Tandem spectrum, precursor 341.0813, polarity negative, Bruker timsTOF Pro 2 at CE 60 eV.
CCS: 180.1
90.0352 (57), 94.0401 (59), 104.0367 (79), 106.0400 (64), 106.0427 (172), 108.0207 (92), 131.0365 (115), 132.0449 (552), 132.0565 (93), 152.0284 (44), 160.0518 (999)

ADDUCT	[M-H]-
FORMULA	C17H15ClN4O2
FRAGMENTS	160.0518 C8H6N3O-; 152.0284 C8H7ClN-; 132.0565 C7H6N3-; 132.0449 C8H6NO-; 106.0400 C5H4N3-; 90.0352 C6H4N-
SMILES	Cc1[nH]c2ccnn2c(=O)c1CC(=O)N1CCc2ccc(Cl)cc21
